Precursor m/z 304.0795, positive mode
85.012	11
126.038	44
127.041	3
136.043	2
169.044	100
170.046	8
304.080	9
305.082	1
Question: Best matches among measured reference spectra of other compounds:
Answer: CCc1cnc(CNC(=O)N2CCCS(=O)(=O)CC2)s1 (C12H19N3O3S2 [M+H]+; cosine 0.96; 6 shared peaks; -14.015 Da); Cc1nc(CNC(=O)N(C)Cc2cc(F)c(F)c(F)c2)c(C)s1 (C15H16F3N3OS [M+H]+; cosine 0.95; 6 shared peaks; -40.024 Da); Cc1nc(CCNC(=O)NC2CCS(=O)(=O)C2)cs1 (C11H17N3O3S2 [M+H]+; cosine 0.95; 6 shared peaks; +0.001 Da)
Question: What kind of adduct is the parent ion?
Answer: [M+H]+
Question: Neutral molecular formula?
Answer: C11H17N3O3S2
Question: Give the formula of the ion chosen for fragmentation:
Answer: C11H18N3O3S2+
Question: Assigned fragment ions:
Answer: 169.044 C7H9N2OS+, 126.038 C6H8NS+
Question: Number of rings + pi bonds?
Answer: 5
Question: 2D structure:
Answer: c1sc(C)nc1CCNC(=O)N1CCS(=O)(=O)CC1
Question: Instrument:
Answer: Bruker timsTOF Pro 2
Question: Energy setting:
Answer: stepped 20/40/60 eV
